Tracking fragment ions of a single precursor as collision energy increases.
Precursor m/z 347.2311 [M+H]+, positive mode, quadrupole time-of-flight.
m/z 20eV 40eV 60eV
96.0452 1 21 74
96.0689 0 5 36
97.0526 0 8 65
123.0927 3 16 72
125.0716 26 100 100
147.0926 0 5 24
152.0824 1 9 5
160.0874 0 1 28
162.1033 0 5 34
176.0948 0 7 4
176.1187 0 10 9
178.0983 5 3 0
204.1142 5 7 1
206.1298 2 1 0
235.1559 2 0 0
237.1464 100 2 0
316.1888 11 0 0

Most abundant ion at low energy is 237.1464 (C10H17N6O+); at high energy it is 125.0716 (C6H9N2O+).
Q: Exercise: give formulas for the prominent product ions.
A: 316.1888 C15H22N7O+, 237.1464 C10H17N6O+, 176.1187 C10H14N3+, 162.1033 C9H12N3+, 160.0874 C9H10N3+, 147.0926 C9H11N2+, 125.0716 C6H9N2O+, 123.0927 C7H11N2+
Q: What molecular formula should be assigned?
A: C16H26N8O
Q: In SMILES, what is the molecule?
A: CCCn1nnnc1CNC1CC(=O)N(C)C1c1c(C)nn(C)c1C
